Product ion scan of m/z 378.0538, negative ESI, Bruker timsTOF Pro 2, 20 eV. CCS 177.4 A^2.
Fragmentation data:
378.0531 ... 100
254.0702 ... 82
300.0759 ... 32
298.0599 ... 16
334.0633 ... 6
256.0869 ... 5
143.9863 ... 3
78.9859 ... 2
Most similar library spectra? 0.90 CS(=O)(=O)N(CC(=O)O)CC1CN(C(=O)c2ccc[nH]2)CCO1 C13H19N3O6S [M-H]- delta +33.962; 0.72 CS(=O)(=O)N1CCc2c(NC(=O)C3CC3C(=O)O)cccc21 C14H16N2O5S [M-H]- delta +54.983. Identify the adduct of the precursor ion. [M-H]-. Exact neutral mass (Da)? 379.0605. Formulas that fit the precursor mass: C19H16ClF2NOS (+0.4 ppm), C18H16F2NO2PS (+0.9 ppm), C13H18ClN3O6S (+1.6 ppm), C12H18N3O7PS (+2.0 ppm); 160 CHNOPSFCl formulas within 10 ppm. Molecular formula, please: C13H18ClN3O6S. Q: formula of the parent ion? C13H17ClN3O6S-. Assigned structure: CS(=O)(=O)N(CC(=O)O)CC1CN(C(=O)c2cc(Cl)c[nH]2)CCO1.
